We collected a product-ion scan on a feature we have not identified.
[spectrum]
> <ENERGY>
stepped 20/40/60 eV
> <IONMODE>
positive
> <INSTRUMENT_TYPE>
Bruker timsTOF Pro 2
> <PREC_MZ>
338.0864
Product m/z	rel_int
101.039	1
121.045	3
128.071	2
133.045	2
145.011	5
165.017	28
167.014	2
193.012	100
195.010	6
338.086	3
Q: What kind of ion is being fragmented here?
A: [M+H]+
Q: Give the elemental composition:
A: C16H16FNO4S
Q: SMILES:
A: Cc1c(C(=O)N2CCOC(CC(=O)O)C2)sc2ccc(F)cc12
Q: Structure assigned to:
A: 2-[4-(5-fluoro-3-methyl-1-benzothiophene-2-carbonyl)morpholin-2-yl]acetic acid
